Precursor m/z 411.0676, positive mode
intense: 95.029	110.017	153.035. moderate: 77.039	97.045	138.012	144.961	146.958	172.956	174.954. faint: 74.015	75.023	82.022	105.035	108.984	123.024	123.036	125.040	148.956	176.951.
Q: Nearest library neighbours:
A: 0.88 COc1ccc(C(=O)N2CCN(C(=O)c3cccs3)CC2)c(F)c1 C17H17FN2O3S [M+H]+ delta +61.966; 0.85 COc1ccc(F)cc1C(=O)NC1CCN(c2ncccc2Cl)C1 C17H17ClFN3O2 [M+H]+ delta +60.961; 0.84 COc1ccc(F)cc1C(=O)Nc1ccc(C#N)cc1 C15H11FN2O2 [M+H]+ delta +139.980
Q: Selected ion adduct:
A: [M+H]+
Q: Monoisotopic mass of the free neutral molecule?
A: 410.0600
Q: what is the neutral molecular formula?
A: C19H17Cl2FN2O3
Q: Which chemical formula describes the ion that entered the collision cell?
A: C19H18Cl2FN2O3+
Q: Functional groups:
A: amide; methoxy; benzene ring; piperazine; aryl fluoride; aryl chloride
Q: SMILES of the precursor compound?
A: COc1ccc(F)cc1C(=O)N1CCN(C(=O)c2ccc(Cl)cc2Cl)CC1
Q: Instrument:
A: Bruker timsTOF Pro 2
Q: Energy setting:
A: 60 eV
Q: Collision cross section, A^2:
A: 195.7
